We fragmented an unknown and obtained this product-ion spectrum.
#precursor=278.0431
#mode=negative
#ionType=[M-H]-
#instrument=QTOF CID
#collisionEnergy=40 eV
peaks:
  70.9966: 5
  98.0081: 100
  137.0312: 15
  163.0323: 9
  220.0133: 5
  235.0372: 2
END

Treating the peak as [M-H]- leaves a neutral of 278.0431 + 1.0073 = 279.0504 Da.
At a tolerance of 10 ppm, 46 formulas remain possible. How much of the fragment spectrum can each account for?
C6H12F3N3O4S +1.1 ppm, 100%
C12H13N3OS2 +1.3 ppm, 100%
C5H10F4N5O2P -1.6 ppm, 100%
Coverage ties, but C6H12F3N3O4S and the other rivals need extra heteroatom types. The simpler C12H13N3OS2 is right (+1.3 ppm; RDBE 8).
Main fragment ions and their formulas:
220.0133 C10H8N2S2-, loss of C2H4NO
163.0323 C8H7N2S-, loss of C4H5NOS
137.0312 C7H7NS-, loss of C5H5N2OS
98.0081 C4H4NS-, loss of C8H8N2OS
Fragmentation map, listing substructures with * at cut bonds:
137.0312 *Nc1ccc(S*)cc1C
98.0081 *c1nc(C)cs1
ID: Cc1csc(Sc2ccc(NC(N)=O)c(C)c2)n1  FORMULA: C12H13N3OS2
